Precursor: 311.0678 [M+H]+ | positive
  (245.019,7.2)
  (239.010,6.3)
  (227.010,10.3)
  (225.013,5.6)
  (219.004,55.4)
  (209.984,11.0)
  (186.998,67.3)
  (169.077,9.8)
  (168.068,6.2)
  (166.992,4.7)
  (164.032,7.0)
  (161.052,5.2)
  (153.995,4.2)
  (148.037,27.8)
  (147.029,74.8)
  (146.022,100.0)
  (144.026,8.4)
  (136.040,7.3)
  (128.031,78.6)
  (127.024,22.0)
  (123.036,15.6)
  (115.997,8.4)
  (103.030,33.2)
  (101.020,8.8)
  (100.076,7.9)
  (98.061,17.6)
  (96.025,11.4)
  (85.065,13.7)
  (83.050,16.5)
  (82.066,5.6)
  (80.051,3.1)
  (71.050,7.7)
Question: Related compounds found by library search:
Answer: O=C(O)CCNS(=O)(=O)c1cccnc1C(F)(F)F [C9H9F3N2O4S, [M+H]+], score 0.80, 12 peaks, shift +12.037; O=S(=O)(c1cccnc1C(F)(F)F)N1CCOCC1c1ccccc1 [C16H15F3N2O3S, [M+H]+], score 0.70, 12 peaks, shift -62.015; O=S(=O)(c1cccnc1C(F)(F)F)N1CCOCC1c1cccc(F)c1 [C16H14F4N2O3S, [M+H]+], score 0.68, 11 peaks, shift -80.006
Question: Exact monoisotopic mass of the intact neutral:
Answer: 310.0599
Question: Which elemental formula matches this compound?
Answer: C11H13F3N2O3S
Question: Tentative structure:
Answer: O=S(=O)(NCC1CCCO1)c1cccnc1C(F)(F)F
Question: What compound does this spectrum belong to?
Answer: N-[(oxolan-2-yl)methyl]-2-(trifluoromethyl)pyridine-3-sulfonamide
Question: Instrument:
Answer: Bruker timsTOF Pro 2
Question: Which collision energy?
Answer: 40 eV
Question: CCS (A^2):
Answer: 157.1
